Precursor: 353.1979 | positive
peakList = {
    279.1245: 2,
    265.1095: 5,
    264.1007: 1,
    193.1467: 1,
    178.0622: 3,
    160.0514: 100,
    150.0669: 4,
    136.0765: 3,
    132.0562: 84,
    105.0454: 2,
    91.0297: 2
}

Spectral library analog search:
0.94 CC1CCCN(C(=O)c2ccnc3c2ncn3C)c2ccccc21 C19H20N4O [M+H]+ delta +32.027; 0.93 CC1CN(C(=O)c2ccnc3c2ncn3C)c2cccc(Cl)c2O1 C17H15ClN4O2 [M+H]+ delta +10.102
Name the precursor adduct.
[M+H]+
Predicted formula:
C20H24N4O2
Main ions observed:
265.1095 C15H13N4O+; 160.0514 C8H6N3O+; 136.0765 C8H10NO+; 132.0562 C7H6N3+
Annotation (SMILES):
CC(C)CCN(C(=O)c1ccnc2c1ncn2C)c1ccc(OC)cc1
Instrument:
Bruker timsTOF Pro 2
Collision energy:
40 eV
CCS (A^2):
190.2
